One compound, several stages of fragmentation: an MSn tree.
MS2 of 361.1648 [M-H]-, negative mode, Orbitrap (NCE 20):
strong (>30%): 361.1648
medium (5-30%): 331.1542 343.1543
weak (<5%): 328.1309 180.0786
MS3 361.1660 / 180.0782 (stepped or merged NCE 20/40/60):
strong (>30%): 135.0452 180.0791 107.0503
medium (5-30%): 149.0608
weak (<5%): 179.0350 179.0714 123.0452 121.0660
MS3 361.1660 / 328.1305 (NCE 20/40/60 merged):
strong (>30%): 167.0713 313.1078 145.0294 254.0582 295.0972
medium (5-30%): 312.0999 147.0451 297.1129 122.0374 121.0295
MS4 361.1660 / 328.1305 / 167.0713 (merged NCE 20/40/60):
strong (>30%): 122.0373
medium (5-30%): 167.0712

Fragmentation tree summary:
C20H25O6-, minus C10H13O3 gives C10H12O3-
C20H25O6-, minus CH5O gives C19H20O5-, minus C10H9O2 gives C9H11O3-
formula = C20H26O6
smiles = OCCCc1cc(OC)c(O)c(C(CO)Cc2ccc(O)c(OC)c2)c1
name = Tetrahydrodehydrodiconiferyl alcohol
